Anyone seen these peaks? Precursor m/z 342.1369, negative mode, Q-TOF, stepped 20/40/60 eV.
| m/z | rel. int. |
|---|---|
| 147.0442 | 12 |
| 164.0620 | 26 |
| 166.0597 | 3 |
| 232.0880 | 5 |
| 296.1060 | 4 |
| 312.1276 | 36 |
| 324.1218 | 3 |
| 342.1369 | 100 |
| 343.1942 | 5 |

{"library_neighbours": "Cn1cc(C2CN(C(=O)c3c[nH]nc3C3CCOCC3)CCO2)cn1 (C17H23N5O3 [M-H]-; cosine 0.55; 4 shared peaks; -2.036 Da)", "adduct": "[M-H]-", "candidate_formulas": "C13H23F2NO7 (-0.2 ppm), C17H18FN5O2 (-0.8 ppm), C9H22FN7O4S (+1.1 ppm), C14H27F2NO2S2 (-2.8 ppm); 47 CHNOPSFCl formulas within 10 ppm", "formula": "C17H18FN5O2", "fragments": "312.1276 C16H15FN5O-; 296.1060 C16H13FN4O-; 164.0620 C8H7FN3-", "groups": "amide; benzene ring; imidazole; aryl fluoride", "smiles": "Cn1ccnc1C1OCCC1C(=O)NCc1nc2cc(F)ccc2[nH]1"}
